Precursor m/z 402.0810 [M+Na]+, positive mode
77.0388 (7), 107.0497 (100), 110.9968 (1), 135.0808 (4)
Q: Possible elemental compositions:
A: C18H21NO4S2 (+1.5 ppm), C19H9N9O (-3.2 ppm), C15H23ClFN3OS2 (-9.8 ppm); 137 CHNOPSFCl formulas within 10 ppm
Q: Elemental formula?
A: C18H21NO4S2
Q: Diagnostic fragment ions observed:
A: 107.0497 = hydroxybenzyl, 77.0388 = phenyl
Q: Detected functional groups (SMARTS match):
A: amide; sulfone; benzene ring; thiophene
Q: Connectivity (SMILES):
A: CCOc1ccc(CN(C(=O)c2cccs2)C2CCS(=O)(=O)C2)cc1
Q: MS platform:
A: Bruker timsTOF Pro 2
Q: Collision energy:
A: 60 eV
Q: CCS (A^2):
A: 201.1
